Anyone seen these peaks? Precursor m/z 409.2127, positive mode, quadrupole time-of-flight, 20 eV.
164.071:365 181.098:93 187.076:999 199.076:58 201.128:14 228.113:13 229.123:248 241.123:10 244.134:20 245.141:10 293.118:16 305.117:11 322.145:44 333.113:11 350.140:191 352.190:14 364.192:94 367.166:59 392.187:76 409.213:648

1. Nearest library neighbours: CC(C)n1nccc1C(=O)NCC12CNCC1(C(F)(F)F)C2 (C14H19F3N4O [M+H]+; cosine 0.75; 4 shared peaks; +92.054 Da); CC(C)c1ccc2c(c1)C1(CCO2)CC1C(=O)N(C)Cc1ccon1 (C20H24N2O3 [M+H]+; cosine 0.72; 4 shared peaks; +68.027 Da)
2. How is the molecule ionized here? [M+H]+
3. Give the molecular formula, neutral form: C24H28N2O4
4. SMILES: N(Cc1cccc(OCC(N)=O)c1)C(=O)C1CC12CCOc1ccc(C(C)C)cc12
